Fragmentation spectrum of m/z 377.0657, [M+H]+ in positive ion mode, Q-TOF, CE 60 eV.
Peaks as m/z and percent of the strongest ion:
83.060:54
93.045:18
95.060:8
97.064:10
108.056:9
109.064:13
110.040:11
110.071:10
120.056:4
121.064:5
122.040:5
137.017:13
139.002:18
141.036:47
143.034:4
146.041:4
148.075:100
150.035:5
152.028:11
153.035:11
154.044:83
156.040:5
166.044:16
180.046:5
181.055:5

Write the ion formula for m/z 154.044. C6H8N3S+
Q: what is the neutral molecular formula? C15H13FN6OS2
List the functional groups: amide; aniline nitrogen; thioether; benzene ring; pyrimidine; aryl fluoride
Connectivity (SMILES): Cc1cc(N)nc(SCc2nnc(C(=O)Nc3ccc(F)cc3)s2)n1
Identity: 5-{[(4-amino-6-methylpyrimidin-2-yl)sulfanyl]methyl}-N-(4-fluorophenyl)-1,3,4-thiadiazole-2-carboxamide
